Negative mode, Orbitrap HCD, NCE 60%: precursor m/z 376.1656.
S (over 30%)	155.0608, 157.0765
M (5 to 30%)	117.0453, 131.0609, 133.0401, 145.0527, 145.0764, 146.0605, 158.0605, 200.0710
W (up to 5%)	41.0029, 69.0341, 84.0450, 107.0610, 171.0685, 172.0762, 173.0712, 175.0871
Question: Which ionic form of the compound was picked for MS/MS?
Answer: [M-H]-
Question: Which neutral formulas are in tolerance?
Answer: C16H24N7O2P (-0.1 ppm), C19H27ClF3NO (-1.2 ppm), C15H20FN9O2 (+1.3 ppm), C22H23N3O3 (-2.8 ppm), C18H19N9O (+4.3 ppm); 36 CHNOPSFCl formulas within 5 ppm
Question: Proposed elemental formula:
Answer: C22H23N3O3
Question: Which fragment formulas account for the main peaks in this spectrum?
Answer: 158.0605 C10H8NO-, 157.0765 C10H9N2-, 155.0608 C10H7N2-
Question: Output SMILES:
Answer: O=C1Cc2cc(CCCC(=O)Nc3ccccc3N3CCCC3=O)ccc2N1
